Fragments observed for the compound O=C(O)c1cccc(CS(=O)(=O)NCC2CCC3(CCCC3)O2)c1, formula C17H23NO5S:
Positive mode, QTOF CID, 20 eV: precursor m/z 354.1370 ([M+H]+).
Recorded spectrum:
135.0445   100 [C8H7O2+], 290.1757   80, 272.1651   37, 121.1016   23 [C9H13+], 138.1281   11 [C9H16N+], 190.0870   7, 136.1126   7 [C9H14N+], 164.0714   5, 154.1234   4 [C9H16NO+], 93.0702   4 [C7H9+], 336.1274   3 [C17H22NO4S+], 354.1381   3 [C17H24NO5S+], 79.0551   3 [C6H7+]
